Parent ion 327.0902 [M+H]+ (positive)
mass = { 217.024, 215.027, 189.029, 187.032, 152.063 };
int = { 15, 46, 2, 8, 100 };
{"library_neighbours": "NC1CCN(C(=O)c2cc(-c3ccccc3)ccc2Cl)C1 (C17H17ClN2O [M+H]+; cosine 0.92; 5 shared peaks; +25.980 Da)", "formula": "C18H15ClN2O2", "smiles": "Cc1noc(C)c1NC(=O)c1cc(-c2ccccc2)ccc1Cl", "instrument": "Bruker timsTOF Pro 2", "collision_energy": "40 eV", "ccs": "183.8"}
